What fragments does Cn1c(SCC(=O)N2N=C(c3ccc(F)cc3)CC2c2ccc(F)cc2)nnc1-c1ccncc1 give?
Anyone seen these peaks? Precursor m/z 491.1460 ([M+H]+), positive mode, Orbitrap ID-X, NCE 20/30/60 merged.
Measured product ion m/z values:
(105.0445, 17); (109.0446, 4); (132.0555, 34); (205.0542, 7); (233.0491, 100); (242.0776, 3); (257.0884, 4); (491.1454, 20)
